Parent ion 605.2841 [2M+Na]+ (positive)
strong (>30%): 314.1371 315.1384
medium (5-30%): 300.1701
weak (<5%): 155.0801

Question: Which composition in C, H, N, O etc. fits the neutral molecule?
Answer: C16H21NO4
Question: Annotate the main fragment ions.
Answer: 314.1371 C16H21NNaO4+
Question: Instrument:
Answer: Bruker timsTOF Pro 2
Question: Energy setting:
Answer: stepped 20/40/60 eV
Question: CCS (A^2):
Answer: 260.5
